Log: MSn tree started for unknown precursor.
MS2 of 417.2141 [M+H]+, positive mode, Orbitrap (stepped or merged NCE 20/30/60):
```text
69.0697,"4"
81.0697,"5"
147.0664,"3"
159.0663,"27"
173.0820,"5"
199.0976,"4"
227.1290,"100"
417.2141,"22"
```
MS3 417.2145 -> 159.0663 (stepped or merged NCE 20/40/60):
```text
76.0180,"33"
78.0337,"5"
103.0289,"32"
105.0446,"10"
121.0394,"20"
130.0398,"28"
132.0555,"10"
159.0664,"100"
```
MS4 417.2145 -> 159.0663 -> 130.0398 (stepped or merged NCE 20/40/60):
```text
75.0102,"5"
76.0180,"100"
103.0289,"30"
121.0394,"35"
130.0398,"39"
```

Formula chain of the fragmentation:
C22H25N8O+ -(C14H18N4O)-> C8H7N4+ -(CH3N)-> C7H4N3+
Candidate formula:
C22H24N8O
What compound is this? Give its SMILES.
Cc1cc(C)n(-c2cc(OCC3CCN(c4ncnc5cnccc45)CC3)ncn2)n1
